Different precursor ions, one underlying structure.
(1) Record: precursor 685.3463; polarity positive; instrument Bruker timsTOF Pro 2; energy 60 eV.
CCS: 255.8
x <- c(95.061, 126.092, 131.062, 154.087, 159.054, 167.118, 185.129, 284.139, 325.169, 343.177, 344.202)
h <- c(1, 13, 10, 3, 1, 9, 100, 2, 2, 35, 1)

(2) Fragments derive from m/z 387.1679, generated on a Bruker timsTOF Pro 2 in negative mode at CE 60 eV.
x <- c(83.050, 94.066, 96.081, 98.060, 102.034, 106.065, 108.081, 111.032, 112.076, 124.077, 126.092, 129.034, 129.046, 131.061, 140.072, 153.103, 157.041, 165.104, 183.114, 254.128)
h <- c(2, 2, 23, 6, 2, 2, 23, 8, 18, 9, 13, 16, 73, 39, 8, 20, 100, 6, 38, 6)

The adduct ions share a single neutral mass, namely 342.1695 from 685.3463 as [2M+H]+, 342.1697 from 387.1679 as [M+HCOO]-.
1. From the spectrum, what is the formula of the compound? C18H22N4O3
2. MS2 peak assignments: from the [2M+H]+ precursor, 343.177 C18H23N4O3+; 185.129 C9H17N2O2+; 167.118 C9H15N2O+; 131.062 C8H7N2+; 126.092 C7H12NO+
3. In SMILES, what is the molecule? CNC(=O)C12CCOCC1CN(C(=O)Cc1ccc3cn[nH]c3c1)C2
